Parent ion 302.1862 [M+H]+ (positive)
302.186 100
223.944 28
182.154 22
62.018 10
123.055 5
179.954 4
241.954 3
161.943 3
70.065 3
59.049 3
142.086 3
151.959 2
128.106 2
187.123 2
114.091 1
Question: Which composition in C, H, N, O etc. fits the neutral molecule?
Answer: C17H23N3O2
Question: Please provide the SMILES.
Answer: CCOCC(=O)N1CC(n2c(C(C)C)nc3ccccc32)C1
Question: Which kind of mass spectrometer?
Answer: Orbitrap ID-X
Question: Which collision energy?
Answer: 20% (normalized)
